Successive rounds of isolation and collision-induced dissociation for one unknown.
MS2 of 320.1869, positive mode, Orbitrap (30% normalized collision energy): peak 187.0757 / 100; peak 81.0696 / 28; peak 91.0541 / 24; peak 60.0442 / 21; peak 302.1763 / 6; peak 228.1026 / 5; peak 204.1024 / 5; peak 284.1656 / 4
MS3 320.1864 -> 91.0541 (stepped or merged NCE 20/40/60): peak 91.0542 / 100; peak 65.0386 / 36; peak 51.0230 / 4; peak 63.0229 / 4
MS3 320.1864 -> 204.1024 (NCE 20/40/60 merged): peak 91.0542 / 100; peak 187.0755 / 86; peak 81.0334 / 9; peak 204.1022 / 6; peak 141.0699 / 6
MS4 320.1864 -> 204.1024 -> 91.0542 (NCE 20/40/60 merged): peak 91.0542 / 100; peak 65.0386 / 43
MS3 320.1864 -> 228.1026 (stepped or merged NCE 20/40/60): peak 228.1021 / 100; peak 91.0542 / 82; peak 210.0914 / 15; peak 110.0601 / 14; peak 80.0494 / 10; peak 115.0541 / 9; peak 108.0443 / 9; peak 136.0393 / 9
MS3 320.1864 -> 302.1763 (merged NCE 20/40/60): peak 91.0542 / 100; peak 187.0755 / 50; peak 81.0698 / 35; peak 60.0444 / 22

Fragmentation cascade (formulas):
C18H26NO4+ -(C11H19NO4)-> C7H7+
C18H26NO4+ -(C6H12O2)-> C12H14NO2+ -(C5H7NO2)-> C7H7+
C18H26NO4+ -(C4H12O2)-> C14H14NO2+
C18H26NO4+ -(H2O)-> C18H24NO3+
What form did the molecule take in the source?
[M+H-H2O]+
Elemental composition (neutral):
C18H27NO5
Which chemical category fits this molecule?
Benzenoids > Benzene and substituted derivatives
Structure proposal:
c1cccc(CC(=O)CC(O)CC(=O)NC(CO)CC(C)(C)O)c1
